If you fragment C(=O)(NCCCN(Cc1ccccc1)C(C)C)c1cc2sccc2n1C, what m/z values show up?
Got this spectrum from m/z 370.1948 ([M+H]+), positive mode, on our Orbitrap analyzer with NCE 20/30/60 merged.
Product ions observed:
No.,m/z (Th),relative abundance
1,91.0539,23
2,101.0707,4
3,136.0216,3
4,143.1178,5
5,164.0165,95
6,221.0744,100
7,233.1649,3
8,370.1947,27
